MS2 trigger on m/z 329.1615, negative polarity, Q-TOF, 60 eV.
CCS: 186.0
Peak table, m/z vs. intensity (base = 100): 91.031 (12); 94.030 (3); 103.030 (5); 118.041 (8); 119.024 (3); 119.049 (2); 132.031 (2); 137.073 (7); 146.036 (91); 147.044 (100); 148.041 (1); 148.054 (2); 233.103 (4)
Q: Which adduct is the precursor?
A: [M-H]-
Q: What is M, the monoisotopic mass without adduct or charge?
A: 330.1692
Q: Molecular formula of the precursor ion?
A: C17H21N4O3-
Q: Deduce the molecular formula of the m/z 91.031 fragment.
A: C5H3N2-
Q: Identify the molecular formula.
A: C17H22N4O3
Q: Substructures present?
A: tertiary amine, pyridine, morpholine
Q: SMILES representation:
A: CC(c1nc(-c2cc(CN3CCOCC3)c[nH]c2=O)no1)C1CC1
